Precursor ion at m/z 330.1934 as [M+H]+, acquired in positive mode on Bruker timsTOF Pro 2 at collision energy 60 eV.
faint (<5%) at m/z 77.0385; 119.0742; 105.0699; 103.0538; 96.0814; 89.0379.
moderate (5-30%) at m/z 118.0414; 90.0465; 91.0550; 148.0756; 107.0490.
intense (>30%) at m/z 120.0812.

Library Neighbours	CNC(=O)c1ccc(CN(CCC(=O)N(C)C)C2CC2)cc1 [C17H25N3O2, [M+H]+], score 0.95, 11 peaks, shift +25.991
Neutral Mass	329.1852
Formula	C17H23N5O2
Fragments	148.0756 C9H10NO+, 120.0812 C8H10N+, 118.0414 C6H4N3+, 91.0550 C7H7+, 90.0465 C7H6+
Diagnostic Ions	91.0550 = benzyl/tropylium; 77.0385 = phenyl
Smiles	CNC(=O)c1ccc(CN2CCCC(O)(Cn3ccnn3)C2)cc1
